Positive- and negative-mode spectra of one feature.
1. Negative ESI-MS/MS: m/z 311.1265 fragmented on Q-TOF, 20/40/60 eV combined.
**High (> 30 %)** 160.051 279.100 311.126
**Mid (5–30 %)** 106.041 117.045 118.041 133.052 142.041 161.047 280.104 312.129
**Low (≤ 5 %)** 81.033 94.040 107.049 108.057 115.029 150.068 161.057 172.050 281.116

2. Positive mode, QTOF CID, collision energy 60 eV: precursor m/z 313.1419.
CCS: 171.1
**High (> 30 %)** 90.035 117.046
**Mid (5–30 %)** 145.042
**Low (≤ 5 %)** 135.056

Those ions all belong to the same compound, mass 312.1338 from 311.1265 as [M-H]-; 312.1346 from 313.1419 as [M+H]+.
From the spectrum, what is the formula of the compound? C15H16N6O2. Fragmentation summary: from the [M-H]- precursor, 279.100 C14H11N6O-; 160.051 C8H6N3O-; 142.041 C8H4N3-; 118.041 C6H4N3-; 117.045 C7H5N2-. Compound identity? 4-[(2S,4R)-4-methoxy-2-(1H-1,2,4-triazol-5-yl)pyrrolidine-1-carbonyl]-1H-indazole. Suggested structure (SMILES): N1(C(=O)c2cccc3[nH]ncc23)CC(OC)CC1c1ncn[nH]1.
